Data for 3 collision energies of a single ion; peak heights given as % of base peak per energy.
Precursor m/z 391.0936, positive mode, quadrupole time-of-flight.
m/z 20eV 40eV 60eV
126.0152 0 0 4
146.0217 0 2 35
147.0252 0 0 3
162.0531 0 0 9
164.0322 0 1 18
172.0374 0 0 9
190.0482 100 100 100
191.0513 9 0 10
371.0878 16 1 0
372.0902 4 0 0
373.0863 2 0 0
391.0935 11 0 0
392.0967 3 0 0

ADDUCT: [M+H]+
FRAGMENTS: 371.0878 C16H17F2N2O4S+, 190.0482 C8H7F3NO+, 164.0322 C6H5F3NO+, 146.0217 C6H3F3N+
FORMULA: C16H17F3N2O4S
SMILES: CN(C)S(=O)(=O)c1ccc(OCCn2cc(C(F)(F)F)ccc2=O)cc1
NAME: N,N-dimethyl-4-{2-[2-oxo-5-(trifluoromethyl)-1,2-dihydropyridin-1-yl]ethoxy}benzene-1-sulfonamide
